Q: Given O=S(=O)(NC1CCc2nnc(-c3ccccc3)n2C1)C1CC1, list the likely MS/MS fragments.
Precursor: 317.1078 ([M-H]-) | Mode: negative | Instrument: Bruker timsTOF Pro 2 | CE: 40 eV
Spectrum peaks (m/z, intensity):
79.9810 28 H2NO2S-
105.0014 17 C3H5O2S-
115.0419 3
120.0120 100 C3H6NO2S-
158.0725 51 C9H8N3-
213.1158 9 C12H13N4-
317.1115 3
Ion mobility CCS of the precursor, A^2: 182.8
